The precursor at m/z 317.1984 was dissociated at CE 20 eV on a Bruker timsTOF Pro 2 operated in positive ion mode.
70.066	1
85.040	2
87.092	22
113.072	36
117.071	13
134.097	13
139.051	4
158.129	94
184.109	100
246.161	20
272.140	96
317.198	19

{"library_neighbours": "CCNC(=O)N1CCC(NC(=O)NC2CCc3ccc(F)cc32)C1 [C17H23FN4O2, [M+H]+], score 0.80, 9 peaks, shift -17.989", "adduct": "[M+H]+", "candidate_formulas": "C10H24N10S (+1.6 ppm), C16H29ClN2O2 (-2.0 ppm), C17H24N4O2 (+3.8 ppm), C14H28ClF3N2 (+5.7 ppm), C14H28N4O2S (-6.9 ppm); 19 CHNOPSFCl formulas within 10 ppm", "formula": "C17H24N4O2", "smiles": "CCNC(=O)N1CCC(NC(=O)NC2CC2c2ccccc2)C1", "name": "N-ethyl-3-{[(2-phenylcyclopropyl)carbamoyl]amino}pyrrolidine-1-carboxamide"}
